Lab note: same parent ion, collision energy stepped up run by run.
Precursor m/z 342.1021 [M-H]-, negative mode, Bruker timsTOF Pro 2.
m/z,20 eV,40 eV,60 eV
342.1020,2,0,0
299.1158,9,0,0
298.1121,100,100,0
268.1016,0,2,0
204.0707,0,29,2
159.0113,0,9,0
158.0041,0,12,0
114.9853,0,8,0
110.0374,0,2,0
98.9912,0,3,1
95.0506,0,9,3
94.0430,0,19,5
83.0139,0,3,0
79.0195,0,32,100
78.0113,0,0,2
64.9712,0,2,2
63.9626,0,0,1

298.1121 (C14H20NO4S-) is most intense at low collision energy but is overtaken by 79.0195 (C5H3O-) at high collision energy.
FORMULA: C15H21NO6S
SMILES: C1N(S(=O)(=O)c2c(C)oc(C)c2C(=O)O)CCCC12CCOC2
